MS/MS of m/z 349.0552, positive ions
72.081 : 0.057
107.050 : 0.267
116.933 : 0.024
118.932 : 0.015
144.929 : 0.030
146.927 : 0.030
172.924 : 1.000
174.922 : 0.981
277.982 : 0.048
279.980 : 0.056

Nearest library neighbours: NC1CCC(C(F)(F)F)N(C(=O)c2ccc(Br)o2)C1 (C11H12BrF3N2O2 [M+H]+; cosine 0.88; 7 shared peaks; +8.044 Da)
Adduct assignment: [M+H]+
Identify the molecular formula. C16H17BrN2O2
Inferred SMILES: c1cc(CN2CCCC2)ccc1NC(=O)c1coc(Br)c1
Instrument: Bruker timsTOF Pro 2
Energy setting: 40 eV
CCS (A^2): 184.2
